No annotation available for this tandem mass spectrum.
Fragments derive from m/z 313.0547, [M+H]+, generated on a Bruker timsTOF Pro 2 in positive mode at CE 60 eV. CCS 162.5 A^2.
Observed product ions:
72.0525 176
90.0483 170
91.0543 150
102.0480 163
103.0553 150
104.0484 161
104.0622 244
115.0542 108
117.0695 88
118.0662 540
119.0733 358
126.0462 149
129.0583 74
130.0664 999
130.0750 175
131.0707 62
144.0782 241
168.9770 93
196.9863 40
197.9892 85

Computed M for [M+H]+: 313.0547 - 1.0073 = 312.0474
Allowing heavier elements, C13H17BrN2O2 fits at +0.3 ppm (RDBE 6).
Explained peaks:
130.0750 C5H10N2O2+, loss of C8H8Br
130.0664 C9H8N+, loss of C4H10BrNO2
104.0622 C8H8+, loss of C5H10BrN2O2
102.0480 C8H6+, loss of C5H12BrN2O2
90.0483 C7H6+, loss of C6H12BrN2O2
Note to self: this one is CC(N)C(=O)N1CCOC(c2ccccc2Br)C1, C13H17BrN2O2.
